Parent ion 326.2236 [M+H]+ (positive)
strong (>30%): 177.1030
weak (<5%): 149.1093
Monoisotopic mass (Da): 325.2154
Top-ranked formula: C20H27N3O
Which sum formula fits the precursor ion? C20H28N3O+
Proposed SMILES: Cc1ccccc1CC(C)NCc1cccnc1N1CCOCC1
Which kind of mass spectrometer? Bruker timsTOF Pro 2
CE: 20 eV
CCS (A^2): 174.3
